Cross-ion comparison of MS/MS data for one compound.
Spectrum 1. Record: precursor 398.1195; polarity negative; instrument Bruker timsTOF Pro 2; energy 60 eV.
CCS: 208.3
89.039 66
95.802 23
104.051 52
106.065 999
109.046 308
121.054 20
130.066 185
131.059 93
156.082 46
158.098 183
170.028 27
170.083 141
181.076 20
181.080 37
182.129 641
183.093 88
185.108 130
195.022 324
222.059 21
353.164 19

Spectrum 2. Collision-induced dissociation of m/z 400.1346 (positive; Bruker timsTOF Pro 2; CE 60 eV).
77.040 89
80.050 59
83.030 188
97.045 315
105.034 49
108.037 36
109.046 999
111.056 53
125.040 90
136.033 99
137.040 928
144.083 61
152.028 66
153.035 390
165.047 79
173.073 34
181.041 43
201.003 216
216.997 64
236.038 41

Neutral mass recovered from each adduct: 399.1268 from 398.1195 as [M-H]-; 399.1273 from 400.1346 as [M+H]+.
- Formula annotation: C17H22FN3O5S
- Identify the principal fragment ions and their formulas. from the [M+H]+ precursor, 201.003 C8H6FO3S+; 153.035 C8H6FO2+; 137.040 C8H6FO+; 109.046 C7H6F+; 97.045 C6H6F+
- Candidate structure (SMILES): Cc1cc(C(=O)O)c(F)c(S(=O)(=O)N2CCC3C(C2)NC(=O)N3C(C)C)c1
